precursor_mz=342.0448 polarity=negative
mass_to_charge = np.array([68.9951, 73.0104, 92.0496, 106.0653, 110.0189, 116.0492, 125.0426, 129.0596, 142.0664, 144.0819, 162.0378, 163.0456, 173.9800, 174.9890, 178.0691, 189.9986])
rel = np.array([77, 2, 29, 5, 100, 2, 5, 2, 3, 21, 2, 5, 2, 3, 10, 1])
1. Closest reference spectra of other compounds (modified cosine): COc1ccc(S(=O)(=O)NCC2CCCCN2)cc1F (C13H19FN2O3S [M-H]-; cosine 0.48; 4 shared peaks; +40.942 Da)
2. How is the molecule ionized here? [M-H]-
3. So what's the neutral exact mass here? 343.0524
4. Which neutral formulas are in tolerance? C12H16F3NO3S2 (-0.9 ppm), C13H12F2N3O4P (-3.7 ppm), C15H16ClFNO3P (-5.7 ppm), C10H18NO8PS (+8.8 ppm), C13H15ClN3O4P (+9.3 ppm); 101 CHNOPSFCl formulas within 10 ppm
5. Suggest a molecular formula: C12H16F3NO3S2
6. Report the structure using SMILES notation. Cc1cc(S(=O)(=O)NC2(C(F)(F)F)CCOCC2)c(C)s1
7. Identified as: 2,5-dimethyl-N-[4-(trifluoromethyl)oxan-4-yl]thiophene-3-sulfonamide
8. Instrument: Bruker timsTOF Pro 2
9. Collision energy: 60 eV
10. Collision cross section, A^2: 175.7
